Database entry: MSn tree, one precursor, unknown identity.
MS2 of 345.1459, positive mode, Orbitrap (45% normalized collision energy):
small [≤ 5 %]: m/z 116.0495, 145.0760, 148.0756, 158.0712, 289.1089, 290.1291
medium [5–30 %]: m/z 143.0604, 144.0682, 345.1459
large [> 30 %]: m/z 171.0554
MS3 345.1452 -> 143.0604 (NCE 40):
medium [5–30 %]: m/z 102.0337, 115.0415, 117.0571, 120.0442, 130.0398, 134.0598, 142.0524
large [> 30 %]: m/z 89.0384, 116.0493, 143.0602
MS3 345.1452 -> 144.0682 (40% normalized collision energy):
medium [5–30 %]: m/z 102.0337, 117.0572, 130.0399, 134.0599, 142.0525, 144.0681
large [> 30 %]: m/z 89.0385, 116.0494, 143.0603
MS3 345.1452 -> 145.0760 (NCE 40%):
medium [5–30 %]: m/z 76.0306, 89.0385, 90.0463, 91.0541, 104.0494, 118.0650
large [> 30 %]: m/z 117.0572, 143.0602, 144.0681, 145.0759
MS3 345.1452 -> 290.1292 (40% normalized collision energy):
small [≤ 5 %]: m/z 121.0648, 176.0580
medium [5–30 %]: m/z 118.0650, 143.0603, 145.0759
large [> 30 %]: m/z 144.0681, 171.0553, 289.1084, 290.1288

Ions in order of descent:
C19H17N6O+ -(C10H10N4O)-> C9H7N2+
C19H17N6O+ -(C10H9N4O)-> C9H8N2+
C19H17N6O+ -(C10H8N4O)-> C9H9N2+
Adduct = [M+H]+
Formula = C19H16N6O
Smiles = Cc1nc(-c2cccc(NC(=O)c3ccc(-n4ccnc4)cc3)c2)n[nH]1
